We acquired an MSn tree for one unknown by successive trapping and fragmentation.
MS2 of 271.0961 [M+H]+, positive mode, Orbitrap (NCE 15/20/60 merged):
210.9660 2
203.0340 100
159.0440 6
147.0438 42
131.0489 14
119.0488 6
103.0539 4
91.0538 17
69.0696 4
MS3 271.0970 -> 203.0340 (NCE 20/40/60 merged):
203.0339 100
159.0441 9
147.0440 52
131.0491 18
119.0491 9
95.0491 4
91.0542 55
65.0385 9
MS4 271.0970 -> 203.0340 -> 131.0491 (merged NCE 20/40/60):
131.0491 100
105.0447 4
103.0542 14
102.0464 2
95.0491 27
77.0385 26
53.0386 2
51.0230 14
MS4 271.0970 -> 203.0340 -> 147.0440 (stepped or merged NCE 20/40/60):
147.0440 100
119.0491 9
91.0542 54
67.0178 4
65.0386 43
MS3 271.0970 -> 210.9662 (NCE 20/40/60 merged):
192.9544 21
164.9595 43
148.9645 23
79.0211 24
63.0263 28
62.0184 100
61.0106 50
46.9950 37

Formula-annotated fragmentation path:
C16H15O4+ -(C5H8)-> C11H7O4+ -(C2O2)-> C9H7O2+
FORMULA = C16H14O4
CLASS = Phenylpropanoids and polyketides > Coumarins and derivatives > Furanocoumarins
SMILES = CC(C)=CCOc1c2ccoc2cc2oc(=O)ccc12
NAME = Isoimperatorin
MAIN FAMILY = Apiaceae
